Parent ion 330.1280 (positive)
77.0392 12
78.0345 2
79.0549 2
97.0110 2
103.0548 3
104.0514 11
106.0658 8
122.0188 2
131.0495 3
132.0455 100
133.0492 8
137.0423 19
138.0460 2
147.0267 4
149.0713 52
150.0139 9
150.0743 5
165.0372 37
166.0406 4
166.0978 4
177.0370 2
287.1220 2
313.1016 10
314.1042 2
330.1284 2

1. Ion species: [M+H]+
2. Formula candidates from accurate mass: C12H22F3N3S2 (0.0 ppm), C16H24ClNO2S (-2.7 ppm), C17H19N3O2S (+2.8 ppm), C12H19F4N3OS (+6.8 ppm), C11H24ClN3O4S (+9.5 ppm); 53 CHNOPSFCl formulas within 10 ppm
3. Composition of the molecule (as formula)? C17H19N3O2S
4. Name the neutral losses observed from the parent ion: H3N (ammonia) to 313.1016
5. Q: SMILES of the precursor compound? c1(NC(N)=O)cccc(CNC(=O)C2CC2c2ccc(C)s2)c1
6. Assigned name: N-{[3-(carbamoylamino)phenyl]methyl}-2-(5-methylthiophen-2-yl)cyclopropane-1-carboxamide
7. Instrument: Bruker timsTOF Pro 2
8. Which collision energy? 20/40/60 eV combined
9. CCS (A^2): 176.6
